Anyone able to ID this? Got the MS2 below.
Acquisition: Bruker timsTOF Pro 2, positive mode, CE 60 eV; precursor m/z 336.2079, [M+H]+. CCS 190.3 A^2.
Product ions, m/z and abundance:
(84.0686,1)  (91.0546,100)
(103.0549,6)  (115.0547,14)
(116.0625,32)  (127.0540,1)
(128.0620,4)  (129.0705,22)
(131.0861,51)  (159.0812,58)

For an [M+H]+ ion, the uncharged species has mass 336.2079 - 1.0073 = 335.2006 Da.
19 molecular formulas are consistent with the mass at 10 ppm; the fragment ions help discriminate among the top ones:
C18H26FN3O2 -0.8 ppm, 98%
C19H30NO2P -2.4 ppm, 98%
C21H25N3O +2.6 ppm, 98%
Tie-break: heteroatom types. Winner C21H25N3O (+2.6 ppm, RDBE 11); runner-up C18H26FN3O2 needs more element kinds.
How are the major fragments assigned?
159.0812 C11H11O+, loss of C10H15N3
131.0861 C10H11+, loss of C11H15N3O
129.0705 C10H9+, loss of C11H17N3O
116.0625 C9H8+, loss of C12H18N3O
115.0547 C9H7+, loss of C12H19N3O
103.0549 C8H7+, loss of C13H19N3O
91.0546 C7H7+, loss of C14H19N3O; benzyl/tropylium
Substructures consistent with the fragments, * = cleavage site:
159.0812 *C(=O)c1ccc2c(c1)CCCC2
131.0861 *c1ccc2c(c1)CCCC2
129.0705 *c1ccc2c(c1)CCCC2
Annotation: O=C(c1ccc2c(c1)CCCC2)N1CCN(Cc2ccccn2)CC1, C21H25N3O
